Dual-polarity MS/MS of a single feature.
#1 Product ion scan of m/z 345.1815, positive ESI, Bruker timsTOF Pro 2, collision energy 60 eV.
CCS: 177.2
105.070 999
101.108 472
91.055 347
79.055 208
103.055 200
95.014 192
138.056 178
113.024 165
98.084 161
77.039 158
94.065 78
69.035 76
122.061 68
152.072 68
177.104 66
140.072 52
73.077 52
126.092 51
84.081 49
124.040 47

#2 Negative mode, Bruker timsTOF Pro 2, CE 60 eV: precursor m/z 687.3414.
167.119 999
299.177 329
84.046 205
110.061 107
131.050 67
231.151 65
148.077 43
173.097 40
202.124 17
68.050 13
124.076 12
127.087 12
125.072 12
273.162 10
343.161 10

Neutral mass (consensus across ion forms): 344.1742 from 345.1815 as [M+H]+, 344.1743 from 687.3414 as [2M-H]-
1. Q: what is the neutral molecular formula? C19H24N2O4
2. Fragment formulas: from the [2M-H]- precursor, 299.177 C18H23N2O2-; 167.119 C9H15N2O-; 131.050 C9H7O-; 110.061 C6H8NO-; 84.046 C4H6NO-
3. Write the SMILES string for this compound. O=C(CCc1ccccc1)N1CCCN(C(=O)C2(C(=O)O)CC2)CC1
